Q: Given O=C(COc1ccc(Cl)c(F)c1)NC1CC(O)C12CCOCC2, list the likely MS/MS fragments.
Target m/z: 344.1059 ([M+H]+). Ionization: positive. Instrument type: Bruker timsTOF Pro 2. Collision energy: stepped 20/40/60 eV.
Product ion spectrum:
Big peaks [over 30%]:
79.055 95.029 [C6H4F+] 103.054 [C8H7+] 105.070 [C8H9+] 123.081
Mid-size peaks [5 to 30%]:
93.072 128.991 [C6H3ClF+] 204.020 [C11H7ClNO+]
